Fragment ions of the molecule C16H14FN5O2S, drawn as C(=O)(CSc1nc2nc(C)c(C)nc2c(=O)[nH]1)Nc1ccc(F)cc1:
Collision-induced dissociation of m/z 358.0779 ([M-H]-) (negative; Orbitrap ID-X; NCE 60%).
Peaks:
m/z  intensidad
135.036  100
57.975  24
41.998  8
284.096  5
221.050  4
207.034  3
219.034  2
175.062  2
